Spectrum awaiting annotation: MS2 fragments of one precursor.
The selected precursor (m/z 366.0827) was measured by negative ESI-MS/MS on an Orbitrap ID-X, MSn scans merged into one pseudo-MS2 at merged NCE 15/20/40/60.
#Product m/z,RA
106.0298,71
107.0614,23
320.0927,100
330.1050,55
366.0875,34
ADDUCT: [M+Cl]-
NEUTRAL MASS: 331.1132
FORMULA: C17H15F2N3O2
RDBE: 11
SMILES: CC(NC(=O)c1ccc2cncn2c1)c1cccc(OC(F)F)c1
